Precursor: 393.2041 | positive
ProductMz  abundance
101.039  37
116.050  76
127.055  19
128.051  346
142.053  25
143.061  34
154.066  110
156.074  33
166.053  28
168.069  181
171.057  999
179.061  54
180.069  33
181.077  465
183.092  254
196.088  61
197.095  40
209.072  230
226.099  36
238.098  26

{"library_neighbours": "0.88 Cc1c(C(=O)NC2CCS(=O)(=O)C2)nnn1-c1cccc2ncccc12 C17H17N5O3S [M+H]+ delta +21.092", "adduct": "[M+H]+", "candidate_formulas": "C21H24N6O2 (+1.9 ppm), C20H34ClFO2S (+4.1 ppm), C26H24N4 (-8.3 ppm); 85 CHNOPSFCl formulas within 10 ppm", "formula": "C21H24N6O2", "precursor_ion": "C21H25N6O2+", "smiles": "Cc1c(C(=O)NCCC(=O)NC2CCCC2)nnn1-c1cccc2ncccc12", "instrument": "Bruker timsTOF Pro 2", "collision_energy": "60 eV", "ccs": "213.5"}
